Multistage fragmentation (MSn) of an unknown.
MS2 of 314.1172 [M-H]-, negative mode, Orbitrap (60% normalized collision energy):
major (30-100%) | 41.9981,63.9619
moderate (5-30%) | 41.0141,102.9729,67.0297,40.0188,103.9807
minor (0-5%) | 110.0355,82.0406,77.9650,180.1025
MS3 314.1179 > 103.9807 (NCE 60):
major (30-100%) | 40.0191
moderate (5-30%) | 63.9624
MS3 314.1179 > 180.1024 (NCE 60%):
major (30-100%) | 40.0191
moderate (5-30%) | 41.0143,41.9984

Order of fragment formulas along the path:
C13H20N3O4S- -(C11H18N2O2)-> C2H2NO2S-
C13H20N3O4S- -(C3H6N2O2S)-> C10H14NO2-
Question: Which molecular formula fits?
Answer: C13H21N3O4S
Question: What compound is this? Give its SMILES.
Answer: S(=O)(=O)(Cc1noc(C2(O)CCC(C)CC2)n1)NC1CC1
